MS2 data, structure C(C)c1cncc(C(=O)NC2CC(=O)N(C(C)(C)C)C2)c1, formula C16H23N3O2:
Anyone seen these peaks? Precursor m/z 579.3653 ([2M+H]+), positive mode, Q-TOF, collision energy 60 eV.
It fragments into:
{"mzs": [234.1245, 151.0869, 140.1079, 84.0448],
 "intensities": [40, 100, 57, 69]}
CCS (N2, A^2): 241.1
